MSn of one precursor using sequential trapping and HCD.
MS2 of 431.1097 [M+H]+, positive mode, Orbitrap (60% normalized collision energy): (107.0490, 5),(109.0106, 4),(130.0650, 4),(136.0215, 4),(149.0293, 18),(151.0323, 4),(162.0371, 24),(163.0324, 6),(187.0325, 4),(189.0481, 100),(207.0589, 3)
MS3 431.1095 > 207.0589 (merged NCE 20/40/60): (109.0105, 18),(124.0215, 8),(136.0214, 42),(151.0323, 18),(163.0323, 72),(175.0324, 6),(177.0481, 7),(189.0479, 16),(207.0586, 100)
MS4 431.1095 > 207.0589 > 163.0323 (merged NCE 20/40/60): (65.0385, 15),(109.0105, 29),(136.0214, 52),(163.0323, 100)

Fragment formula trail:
C21H23N2O4S2+ -(C11H12O3S)-> C10H11N2OS+ -(C2H4O)-> C8H7N2S+
1. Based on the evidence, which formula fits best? C21H22N2O4S2
2. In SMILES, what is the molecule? N1(c2nc3ccccc3s2)CC(OC(=O)Cc2ccc(S(=O)(=O)C(C)C)cc2)C1
